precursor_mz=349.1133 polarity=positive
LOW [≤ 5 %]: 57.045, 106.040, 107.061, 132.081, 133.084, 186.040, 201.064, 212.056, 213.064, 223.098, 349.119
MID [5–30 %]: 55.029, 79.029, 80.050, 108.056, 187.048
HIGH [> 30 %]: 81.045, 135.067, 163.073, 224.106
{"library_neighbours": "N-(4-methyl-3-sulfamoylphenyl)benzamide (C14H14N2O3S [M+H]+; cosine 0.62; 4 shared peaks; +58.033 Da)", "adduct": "[M+H]+", "neutral_mass": "348.1059", "formula": "C14H11F3N8", "smiles": "FC(F)(F)c1nc2ccccc2n1CCNc1ccc2nnnn2n1", "instrument": "Orbitrap ID-X", "collision_energy": "NCE 20"}
